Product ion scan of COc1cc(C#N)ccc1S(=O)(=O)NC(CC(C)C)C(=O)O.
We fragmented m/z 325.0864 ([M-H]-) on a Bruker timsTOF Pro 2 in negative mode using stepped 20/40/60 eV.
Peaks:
strong (>30%): 102.0357 [C7H4N-] 132.0383 196.0073 [C8H6NO3S-] 211.0187 [C8H7N2O3S-] 325.0866 [C14H17N2O5S-]
medium (5-30%): 77.9663 [NO2S-]
weak (<5%): 133.0372 133.0489
